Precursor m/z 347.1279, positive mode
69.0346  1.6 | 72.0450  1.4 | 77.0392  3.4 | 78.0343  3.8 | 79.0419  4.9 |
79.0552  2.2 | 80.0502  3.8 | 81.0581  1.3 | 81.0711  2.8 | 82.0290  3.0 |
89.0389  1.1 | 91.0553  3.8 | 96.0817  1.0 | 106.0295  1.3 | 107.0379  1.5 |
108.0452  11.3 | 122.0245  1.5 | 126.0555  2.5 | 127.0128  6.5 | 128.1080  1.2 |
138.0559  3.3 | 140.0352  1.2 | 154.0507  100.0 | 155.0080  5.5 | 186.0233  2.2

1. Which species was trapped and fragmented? [M+H]+
2. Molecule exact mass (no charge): 346.1199
3. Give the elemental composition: C14H22N2O6S
4. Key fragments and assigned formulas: 108.0452 C6H6NO+; 91.0553 C7H7+; 79.0419 C5H5N+
5. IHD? 5
6. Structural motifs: ester; alcohol; methoxy; sulfonamide
7. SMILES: COC(=O)c1cc(S(=O)(=O)NCC2(CCO)CCOC2)cn1C
8. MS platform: Bruker timsTOF Pro 2
9. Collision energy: 60 eV
10. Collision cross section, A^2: 178.7
